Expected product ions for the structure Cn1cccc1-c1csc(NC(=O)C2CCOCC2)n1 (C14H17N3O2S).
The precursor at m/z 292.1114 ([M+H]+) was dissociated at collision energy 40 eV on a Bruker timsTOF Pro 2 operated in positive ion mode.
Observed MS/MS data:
> 67.0547 4 C5H7+
> 85.0648 6 C5H9O+
> 94.0654 8 C6H8N+
> 121.0766 4
> 126.0375 2
> 138.0377 23
> 153.0488 15 C7H9N2S+
> 163.0330 2 C8H7N2S+
> 165.0359 2
> 180.0595 100 C8H10N3S+
Collision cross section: 168.5
